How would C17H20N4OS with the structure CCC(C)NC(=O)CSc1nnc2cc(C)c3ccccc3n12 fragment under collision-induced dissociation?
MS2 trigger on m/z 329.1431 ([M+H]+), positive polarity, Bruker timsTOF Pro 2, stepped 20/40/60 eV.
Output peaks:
STRONG (over 30%): 256.0544 [C13H10N3OS+] 214.0438 [C11H8N3S+] 142.0652
MEDIUM (5 to 30%): 329.1437 [C17H21N4OS+] 228.0591 [C12H10N3S+] 115.0551
